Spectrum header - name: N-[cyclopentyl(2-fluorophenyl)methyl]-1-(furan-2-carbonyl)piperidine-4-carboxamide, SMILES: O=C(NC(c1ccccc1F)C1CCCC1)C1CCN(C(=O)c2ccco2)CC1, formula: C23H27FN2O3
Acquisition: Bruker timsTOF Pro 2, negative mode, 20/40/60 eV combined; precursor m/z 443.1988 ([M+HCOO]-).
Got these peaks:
mz: [397.194,203.083,199.100,377.182,377.189]
intensity: [100,47,21,6,5]
